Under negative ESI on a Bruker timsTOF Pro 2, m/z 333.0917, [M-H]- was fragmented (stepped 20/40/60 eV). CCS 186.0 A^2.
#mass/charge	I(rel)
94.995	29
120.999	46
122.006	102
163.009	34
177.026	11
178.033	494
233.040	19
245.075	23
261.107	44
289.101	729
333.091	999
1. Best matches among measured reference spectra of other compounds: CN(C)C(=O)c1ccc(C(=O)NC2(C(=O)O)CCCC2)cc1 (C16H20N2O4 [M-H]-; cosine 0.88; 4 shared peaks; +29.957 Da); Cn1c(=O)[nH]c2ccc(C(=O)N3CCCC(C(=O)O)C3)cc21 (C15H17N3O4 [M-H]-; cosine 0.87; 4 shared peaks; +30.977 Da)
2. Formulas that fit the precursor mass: C16H18N2O4S (+0.7 ppm), C13H16F6O3 (-4.2 ppm), C16H19ClN4S (-8.7 ppm); 85 CHNOPSFCl formulas within 10 ppm
3. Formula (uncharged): C16H18N2O4S
4. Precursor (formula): C16H17N2O4S-
5. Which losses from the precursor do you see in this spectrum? CO2 (carbon dioxide) to 289.101
6. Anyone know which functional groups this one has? carboxylic acid, amide, lactam, thioether, benzene ring, piperidine
7. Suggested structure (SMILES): CC1Sc2ccc(C(=O)N3CCCC(C(=O)O)C3)cc2NC1=O
